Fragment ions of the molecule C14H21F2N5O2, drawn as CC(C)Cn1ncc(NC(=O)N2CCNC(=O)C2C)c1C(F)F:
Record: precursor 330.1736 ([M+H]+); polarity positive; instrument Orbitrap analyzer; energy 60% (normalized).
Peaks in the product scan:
strong (>30%): 44.0493 [C2H6N+] 70.0648 [C4H8N+] 71.0601 [C3H7N2+] 113.0707 [C5H9N2O+] 163.0615
medium (5-30%): 42.0337 [C2H4N+] 55.0176 [C3H3O+] 55.0540 [C4H7+] 57.0696 [C4H9+] 70.0284 [C3H4NO+] 87.0914 [C4H11N2+] 95.0601 [C5H7N2+] 98.0598 [C5H8NO+] 137.0457 140.0254 [C5H3FN3O+] 219.1245 [C11H15N4O+]
